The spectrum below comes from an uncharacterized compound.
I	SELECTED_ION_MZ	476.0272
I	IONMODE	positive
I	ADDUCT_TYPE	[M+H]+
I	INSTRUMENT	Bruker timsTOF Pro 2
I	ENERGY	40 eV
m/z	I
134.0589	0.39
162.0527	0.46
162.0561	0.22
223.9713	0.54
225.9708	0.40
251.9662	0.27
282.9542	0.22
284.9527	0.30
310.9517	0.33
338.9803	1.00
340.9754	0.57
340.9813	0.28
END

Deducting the [M+H]+ adduct from the precursor gives 476.0272 - 1.0073 = 475.0199 Da.
The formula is C20H18BrN3O4S (-0.5 ppm, RDBE 13).
Fragment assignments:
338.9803 C13H12BrN2O2S+, loss of C7H7NO2
282.9542 C10H8BrN2OS+, loss of C10H11NO3
162.0561 C9H8NO2+, loss of C11H11BrN2O2S
Product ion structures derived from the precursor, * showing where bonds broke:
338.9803 *C(=O)C(C)Sc1nc2ccc(Br)cc2c(=O)n1CC
282.9542 *Sc1nc2ccc(Br)cc2c(=O)n1CC
Candidate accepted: CCn1c(SC(C)C(=O)Nc2ccc3c(c2)OCO3)nc2ccc(Br)cc2c1=O, C20H18BrN3O4S.
Isomers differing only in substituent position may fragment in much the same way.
